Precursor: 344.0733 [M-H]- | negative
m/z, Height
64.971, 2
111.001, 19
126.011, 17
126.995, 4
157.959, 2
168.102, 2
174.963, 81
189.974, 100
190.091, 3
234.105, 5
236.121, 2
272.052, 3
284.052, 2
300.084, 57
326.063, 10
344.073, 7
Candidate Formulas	C14H12FN7OS (-0.7 ppm), C15H20ClNO4S (+1.2 ppm), C11H18F3N3O2S2 (+3.8 ppm); 90 CHNOPSFCl formulas within 10 ppm
Formula	C15H20ClNO4S
Precursor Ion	C15H19ClNO4S-
Fragments	326.063 C15H17ClNO3S-, 300.084 C14H19ClNO2S-, 189.974 C6H5ClNO2S-, 174.963 C6H4ClO2S-, 111.001 C6H4Cl-
Neutral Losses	H2O (water) to 326.063; CO2 (carbon dioxide) to 300.084
Smiles	O=C(O)CCCC1CCCCN1S(=O)(=O)c1ccc(Cl)cc1
Instrument	Bruker timsTOF Pro 2
Collision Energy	40 eV
Ccs	177.1
